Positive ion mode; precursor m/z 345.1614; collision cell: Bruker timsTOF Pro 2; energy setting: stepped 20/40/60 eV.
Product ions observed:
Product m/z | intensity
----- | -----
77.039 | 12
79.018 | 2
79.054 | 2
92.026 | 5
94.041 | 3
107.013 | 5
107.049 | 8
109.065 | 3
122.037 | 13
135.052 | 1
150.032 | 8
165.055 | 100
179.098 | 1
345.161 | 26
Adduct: [M+H]+
Formula: C19H21FN2O3
Smiles: COc1ccc(OC)c(C(=O)Nc2c(F)cccc2N2CCCC2)c1
Name: N-[2-fluoro-6-(pyrrolidin-1-yl)phenyl]-2,5-dimethoxybenzamide
